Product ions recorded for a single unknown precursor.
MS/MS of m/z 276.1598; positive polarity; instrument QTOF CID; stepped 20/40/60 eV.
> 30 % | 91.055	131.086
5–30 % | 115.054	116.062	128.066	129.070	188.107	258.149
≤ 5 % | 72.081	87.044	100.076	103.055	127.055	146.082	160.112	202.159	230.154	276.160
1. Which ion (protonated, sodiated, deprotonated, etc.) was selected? [M+H]+
2. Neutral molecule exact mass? 275.1521
3. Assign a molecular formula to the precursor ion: C16H22NO3+
4. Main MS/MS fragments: 258.149 C16H20NO2+; 188.107 C12H14NO+; 131.086 C10H11+; 129.070 C10H9+; 91.055 C7H7+
5. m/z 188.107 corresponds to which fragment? C12H14NO+
6. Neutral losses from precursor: H2O (water) to 258.149, C4H8O2 (C4H8O2) to 188.107
7. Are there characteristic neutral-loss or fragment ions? 91.055 = benzyl/tropylium
8. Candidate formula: C16H21NO3
9. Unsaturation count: 7
10. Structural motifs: carboxylic acid; amide; benzene ring
11. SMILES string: CN(CC1CCc2ccccc21)C(=O)C(C)(C)C(=O)O
